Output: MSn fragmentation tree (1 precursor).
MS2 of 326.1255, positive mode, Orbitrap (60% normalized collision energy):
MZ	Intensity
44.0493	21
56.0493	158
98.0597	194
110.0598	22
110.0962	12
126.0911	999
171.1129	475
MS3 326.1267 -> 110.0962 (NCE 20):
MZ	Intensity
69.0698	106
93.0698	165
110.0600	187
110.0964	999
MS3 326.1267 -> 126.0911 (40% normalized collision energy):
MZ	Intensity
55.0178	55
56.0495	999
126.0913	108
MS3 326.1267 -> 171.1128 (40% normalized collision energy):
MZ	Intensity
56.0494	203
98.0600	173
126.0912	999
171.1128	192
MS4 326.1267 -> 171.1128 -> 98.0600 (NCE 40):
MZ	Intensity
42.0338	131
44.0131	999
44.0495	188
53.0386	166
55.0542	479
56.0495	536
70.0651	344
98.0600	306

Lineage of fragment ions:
C15H21ClN3O3+ -(C8H9ClN2O3)-> C7H12N+
C15H21ClN3O3+ -(C8H9ClN2O2)-> C7H12NO+
C15H21ClN3O3+ -(C7H6ClNO)-> C8H15N2O2+ -(C3H7NO)-> C5H8NO+
adduct	[M+H]+
formula	C15H20ClN3O3
smiles	CC(C(=O)Nc1ccccc1Cl)N1CCC(O)(C(N)=O)CC1
